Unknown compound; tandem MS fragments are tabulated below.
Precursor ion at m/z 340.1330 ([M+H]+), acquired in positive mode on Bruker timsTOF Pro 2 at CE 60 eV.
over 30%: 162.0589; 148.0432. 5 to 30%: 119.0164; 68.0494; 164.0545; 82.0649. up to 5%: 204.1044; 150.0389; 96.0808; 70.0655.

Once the [M+H]+ adduct is accounted for, M = 340.1330 - 1.0073 = 339.1257 Da.
58 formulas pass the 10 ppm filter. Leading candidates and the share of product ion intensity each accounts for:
C13H15F2N7O2 +0.6 ppm, 100%
C15H21N3O4S +1.3 ppm, 100%
C10H16F3N7O3 -2.8 ppm, 100%
C18H20F3NS -3.3 ppm, 100%
C16H22FN3S2 +5.3 ppm, 100%
The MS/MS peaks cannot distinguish C15H21N3O4S from C13H15F2N7O2. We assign C15H21N3O4S (+1.3 ppm error, RDBE 7).
Assign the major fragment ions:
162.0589 C6H12NO2S+, loss of C9H10N2O2
148.0432 C5H10NO2S+, loss of C10H12N2O2
119.0164 C4H7O2S+, loss of C11H15N3O2
82.0649 C5H8N+, loss of C10H14N2O4S
68.0494 C4H6N+, loss of C11H16N2O4S
Substructure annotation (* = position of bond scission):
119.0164 *C1CCS(=O)(=O)C1
82.0649 *CN(*)CCCC
68.0494 *N(*)CCCC
Correct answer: CCCCN(Cc1nc(-c2ccoc2)no1)C1CCS(=O)(=O)C1 with formula C15H21N3O4S
